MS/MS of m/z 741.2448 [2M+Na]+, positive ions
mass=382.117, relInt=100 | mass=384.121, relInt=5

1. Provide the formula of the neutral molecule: C18H18FN3O4
2. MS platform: Bruker timsTOF Pro 2
3. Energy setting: 40 eV
4. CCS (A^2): 243.4
